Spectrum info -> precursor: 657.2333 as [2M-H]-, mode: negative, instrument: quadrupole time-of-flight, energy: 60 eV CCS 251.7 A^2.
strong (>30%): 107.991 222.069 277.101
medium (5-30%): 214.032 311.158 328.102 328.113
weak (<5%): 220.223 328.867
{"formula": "C17H19N3O2S", "smiles": "CN(C)CCN(Cc1cccc(O)c1)C(=O)c1cc(C#N)cs1"}
